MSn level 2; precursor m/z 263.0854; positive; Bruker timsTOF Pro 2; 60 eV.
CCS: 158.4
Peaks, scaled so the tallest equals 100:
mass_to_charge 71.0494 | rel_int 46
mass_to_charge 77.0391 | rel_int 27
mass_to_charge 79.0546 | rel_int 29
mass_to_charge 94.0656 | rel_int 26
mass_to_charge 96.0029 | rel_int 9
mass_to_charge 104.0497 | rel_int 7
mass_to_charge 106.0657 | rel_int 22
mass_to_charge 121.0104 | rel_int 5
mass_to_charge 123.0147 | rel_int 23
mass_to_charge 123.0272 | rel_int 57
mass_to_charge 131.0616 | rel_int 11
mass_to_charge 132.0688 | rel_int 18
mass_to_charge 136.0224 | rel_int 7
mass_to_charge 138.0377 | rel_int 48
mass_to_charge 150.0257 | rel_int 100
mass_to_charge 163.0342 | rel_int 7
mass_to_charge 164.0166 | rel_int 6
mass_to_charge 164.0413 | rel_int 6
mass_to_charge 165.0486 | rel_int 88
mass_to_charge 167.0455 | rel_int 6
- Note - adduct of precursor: [M+H]+
- Fragment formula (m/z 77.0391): C6H5+
- Diagnostic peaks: 77.0391 = phenyl
- Molecular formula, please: C13H14N2O2S
- What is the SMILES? Cc1ccc2nc(NC(=O)C3CCCO3)sc2c1
- Name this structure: N-(6-methyl-1,3-benzothiazol-2-yl)oxolane-2-carboxamide
